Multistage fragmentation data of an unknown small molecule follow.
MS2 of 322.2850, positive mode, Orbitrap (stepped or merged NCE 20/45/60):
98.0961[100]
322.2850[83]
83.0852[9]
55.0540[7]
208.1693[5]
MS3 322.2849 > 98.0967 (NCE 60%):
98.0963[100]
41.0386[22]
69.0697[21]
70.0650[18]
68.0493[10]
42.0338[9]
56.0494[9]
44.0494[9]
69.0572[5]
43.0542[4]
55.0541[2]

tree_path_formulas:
C19H36N3O+ -(C13H24N2O)-> C6H12N+
Adduct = [M+H]+
Formula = C19H35N3O
Smiles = C1CN(CC2CCN(C(=O)CC3CCCC3)CC2)C(C)CN1C
